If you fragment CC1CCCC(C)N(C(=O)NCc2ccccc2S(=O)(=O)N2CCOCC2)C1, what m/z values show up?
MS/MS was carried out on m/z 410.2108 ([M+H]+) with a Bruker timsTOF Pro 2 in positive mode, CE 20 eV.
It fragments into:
         Ion m/z    Intensity [%]
         128.144                2
         154.123               45
         323.143              100
         325.141                8
         410.211               42
Collision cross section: 196.6
